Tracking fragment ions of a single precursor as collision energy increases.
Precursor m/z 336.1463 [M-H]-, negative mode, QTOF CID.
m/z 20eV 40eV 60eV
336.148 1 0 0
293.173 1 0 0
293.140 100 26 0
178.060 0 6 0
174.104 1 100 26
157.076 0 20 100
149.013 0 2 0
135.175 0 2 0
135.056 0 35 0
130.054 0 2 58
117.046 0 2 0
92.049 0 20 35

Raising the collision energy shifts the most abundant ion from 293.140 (C17H17N4O-) to 157.076 (C10H9N2-).
For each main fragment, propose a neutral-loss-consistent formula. 293.140 C17H17N4O-, 174.104 C10H12N3-, 157.076 C10H9N2-, 135.056 C7H7N2O-, 130.054 C8H6N2-, 92.049 C6H6N-. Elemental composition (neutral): C18H19N5O2. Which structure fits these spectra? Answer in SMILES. NC(=O)Nc1ccc(C(=O)NCCCc2nc3ccccc3[nH]2)cc1.
